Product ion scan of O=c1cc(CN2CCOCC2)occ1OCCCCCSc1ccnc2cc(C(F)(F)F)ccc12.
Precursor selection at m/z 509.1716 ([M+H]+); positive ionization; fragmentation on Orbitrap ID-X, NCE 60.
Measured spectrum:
**30-100%** 69.070 86.060 184.097 212.092 230.025 242.025
**5-30%** 88.075 97.028 98.060 99.044 100.075 111.068 113.023 124.075 125.023 126.091 127.039 140.070 156.102 166.086
